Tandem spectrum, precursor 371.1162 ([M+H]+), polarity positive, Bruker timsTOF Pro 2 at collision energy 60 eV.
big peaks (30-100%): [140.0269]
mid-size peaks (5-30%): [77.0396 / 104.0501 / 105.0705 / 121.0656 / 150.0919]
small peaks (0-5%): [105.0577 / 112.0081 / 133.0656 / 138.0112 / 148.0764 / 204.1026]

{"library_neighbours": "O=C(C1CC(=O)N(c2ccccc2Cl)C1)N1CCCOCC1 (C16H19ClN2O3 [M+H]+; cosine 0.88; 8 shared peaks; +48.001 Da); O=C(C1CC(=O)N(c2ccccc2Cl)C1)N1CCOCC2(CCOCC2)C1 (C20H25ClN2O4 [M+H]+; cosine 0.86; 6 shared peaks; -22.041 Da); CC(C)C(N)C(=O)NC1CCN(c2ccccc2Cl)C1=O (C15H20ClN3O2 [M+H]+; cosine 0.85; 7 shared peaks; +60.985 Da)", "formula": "C20H19ClN2O3", "diagnostic_ions": "77.0396 = phenyl", "smiles": "O=C(C1CC(=O)N(c2ccccc2Cl)C1)N1CCc2c(O)cccc2C1"}
